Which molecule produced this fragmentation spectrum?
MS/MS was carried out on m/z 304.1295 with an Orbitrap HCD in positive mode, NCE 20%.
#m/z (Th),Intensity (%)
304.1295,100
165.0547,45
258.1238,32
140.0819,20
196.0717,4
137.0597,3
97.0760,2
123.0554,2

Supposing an [M+H]+ ion, M works out to 304.1295 - 1.0073 = 303.1222 Da.
At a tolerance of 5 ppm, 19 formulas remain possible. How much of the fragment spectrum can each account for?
C15H17N3O4 +1.0 ppm, 100%
C12H18FN3O5 -2.7 ppm, 100%
C10H18ClN7O2 +3.9 ppm, 100%
C9H18N7O3P +4.5 ppm, 100%
Tied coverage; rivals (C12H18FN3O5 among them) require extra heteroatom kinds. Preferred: C15H17N3O4, +1.0 ppm, RDBE 9.
The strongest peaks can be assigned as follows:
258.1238 C14H16N3O2+, loss of formic acid (or H2O + CO) (CH2O2)
196.0717 C8H10N3O3+, loss of C7H8O
165.0547 C9H9O3+, loss of C6H9N3O
140.0819 C6H10N3O+, loss of C9H8O3
137.0597 C8H9O2+, loss of C7H9N3O2
Compound: COc1ccc(C(NC(=O)c2cc(C)nn2C)C(=O)O)cc1; Formula: C15H17N3O4
